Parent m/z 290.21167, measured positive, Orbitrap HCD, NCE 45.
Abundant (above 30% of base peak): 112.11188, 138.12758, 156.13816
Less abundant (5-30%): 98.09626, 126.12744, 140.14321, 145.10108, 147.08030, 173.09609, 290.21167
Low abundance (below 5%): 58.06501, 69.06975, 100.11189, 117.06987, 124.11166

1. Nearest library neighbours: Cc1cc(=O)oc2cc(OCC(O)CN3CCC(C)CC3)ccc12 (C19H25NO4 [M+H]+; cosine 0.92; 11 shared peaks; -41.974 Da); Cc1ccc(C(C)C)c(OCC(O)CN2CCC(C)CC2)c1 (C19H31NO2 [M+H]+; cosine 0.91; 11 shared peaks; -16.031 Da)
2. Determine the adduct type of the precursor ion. [M+H]+
3. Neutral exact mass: 289.2042
4. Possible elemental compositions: C18H27NO2 (+0.7 ppm), C11H27N7S (-1.6 ppm), C15H28FNO3 (-3.2 ppm), C13H28ClN5 (+3.7 ppm)
5. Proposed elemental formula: C18H27NO2
6. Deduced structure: CC1CCCN(CC(O)COc2ccc3c(c2)CCC3)C1
